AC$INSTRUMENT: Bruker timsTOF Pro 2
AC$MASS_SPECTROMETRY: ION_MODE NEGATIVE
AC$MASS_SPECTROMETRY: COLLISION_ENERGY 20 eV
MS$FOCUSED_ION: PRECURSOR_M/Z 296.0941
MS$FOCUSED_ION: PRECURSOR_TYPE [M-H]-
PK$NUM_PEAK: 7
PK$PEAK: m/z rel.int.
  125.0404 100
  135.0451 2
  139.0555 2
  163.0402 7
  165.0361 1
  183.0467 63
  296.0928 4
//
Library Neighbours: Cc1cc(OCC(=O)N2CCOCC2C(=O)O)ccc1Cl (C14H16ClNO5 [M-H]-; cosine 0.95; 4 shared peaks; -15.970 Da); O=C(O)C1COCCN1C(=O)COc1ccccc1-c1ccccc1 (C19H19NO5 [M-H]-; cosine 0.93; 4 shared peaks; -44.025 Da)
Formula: C14H16FNO5
Smiles: Cc1ccc(F)c(OCC(=O)N2CCOCC2C(=O)O)c1
Name: 4-[2-(2-fluoro-5-methylphenoxy)acetyl]morpholine-3-carboxylic acid
